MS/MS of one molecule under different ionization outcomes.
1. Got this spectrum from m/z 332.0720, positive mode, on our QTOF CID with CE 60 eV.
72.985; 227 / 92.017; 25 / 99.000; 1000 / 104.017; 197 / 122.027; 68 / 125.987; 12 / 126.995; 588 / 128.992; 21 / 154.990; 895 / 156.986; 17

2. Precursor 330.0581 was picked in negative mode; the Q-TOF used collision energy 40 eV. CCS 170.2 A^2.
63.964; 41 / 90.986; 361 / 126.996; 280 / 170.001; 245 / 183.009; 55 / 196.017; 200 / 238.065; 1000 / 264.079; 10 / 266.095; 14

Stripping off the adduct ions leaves 331.0647 from 332.0720 as [M+H]+, 331.0654 from 330.0581 as [M-H]-.
1. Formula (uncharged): C14H18ClNO4S
2. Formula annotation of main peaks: from the [M+H]+ precursor, 154.990 C7H4ClO2+; 126.995 C6H4ClO+; 122.027 C3H8NO2S+; 104.017 C3H6NOS+; 99.000 C5H4Cl+
3. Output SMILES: CC1(C)CCN(C(=O)c2cc(Cl)ccc2O)CCS1(=O)=O
